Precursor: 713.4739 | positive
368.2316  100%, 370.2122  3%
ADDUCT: [2M+Na]+
FORMULA: C20H31N3O2
PRECURSOR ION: C40H62N6NaO4+
FRAGMENTS: 368.2316 C20H31N3NaO2+
INSTRUMENT: Bruker timsTOF Pro 2
COLLISION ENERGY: 20 eV
CCS: 278.5
